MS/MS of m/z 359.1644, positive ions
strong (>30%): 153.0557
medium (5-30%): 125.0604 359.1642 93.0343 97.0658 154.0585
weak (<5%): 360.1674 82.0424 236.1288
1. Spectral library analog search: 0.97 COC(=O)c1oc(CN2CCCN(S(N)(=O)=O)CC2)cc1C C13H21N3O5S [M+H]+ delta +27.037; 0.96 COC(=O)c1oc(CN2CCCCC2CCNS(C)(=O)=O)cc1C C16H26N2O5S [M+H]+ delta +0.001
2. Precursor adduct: [M+H]+
3. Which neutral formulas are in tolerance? C15H32FO2PS2 (+1.6 ppm), C16H26N2O5S (+2.5 ppm), C22H19FN4 (-6.3 ppm); 74 CHNOPSFCl formulas within 10 ppm
4. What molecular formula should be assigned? C16H26N2O5S
5. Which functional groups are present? ester; methoxy; tertiary amine; sulfonamide; piperidine; furan
6. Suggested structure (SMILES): O(C)C(=O)c1oc(CN2CCC(NS(=O)(=O)CCC)CC2)cc1C
7. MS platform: Bruker timsTOF Pro 2
8. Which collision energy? 20/40/60 eV combined
9. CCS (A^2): 185.9
